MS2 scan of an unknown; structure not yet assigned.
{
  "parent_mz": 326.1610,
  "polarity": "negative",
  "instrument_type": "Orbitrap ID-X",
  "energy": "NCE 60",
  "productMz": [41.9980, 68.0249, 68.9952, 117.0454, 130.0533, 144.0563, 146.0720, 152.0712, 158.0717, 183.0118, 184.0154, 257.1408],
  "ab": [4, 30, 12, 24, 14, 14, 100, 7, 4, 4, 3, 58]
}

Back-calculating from [M-H]-, 326.1610 + 1.0073 yields a neutral mass of 327.1683 Da.
How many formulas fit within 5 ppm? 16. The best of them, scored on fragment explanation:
C12H22ClN9 -1.2 ppm, 89%
C15H20F3N5 +3.7 ppm, 72%
C17H21N5O2 -3.8 ppm, 93%
C9H23ClFN9O -4.7 ppm, 40%
Under C17H21N5O2, m/z 41.9980 reads as CNO-; under C12H22ClN9 it has no valid formula.
Note: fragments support C17H21N5O2 best. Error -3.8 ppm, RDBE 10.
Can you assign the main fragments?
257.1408 C14H17N4O-, loss of C3H3NO
158.0717 C9H8N3-, loss of C8H12N2O2
152.0712 C8H10NO2-, loss of C9H10N4
146.0720 C8H8N3-, loss of C9H12N2O2
144.0563 C8H6N3-, loss of C9H14N2O2
130.0533 C8H6N2-, loss of C9H14N3O2
117.0454 C7H5N2-, loss of C10H15N3O2
68.0249 C2H2N3-, loss of C15H18N2O2
41.9980 CNO-, loss of C16H20N4O; cyanate
Cleavage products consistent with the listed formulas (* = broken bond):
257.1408 *CCCC(*)C(=O)NCc1cccc(-n2cncn2)c1
158.0717 *Cc1cccc(-n2cncn2)c1
152.0712 *C(=O)C1CCCCN1C(C)=O
146.0720 *c1cccc(-n2cncn2)c1
Spectrum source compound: CC(=O)N1CCCCC1C(=O)NCc1cccc(-n2cncn2)c1, C17H21N5O2.
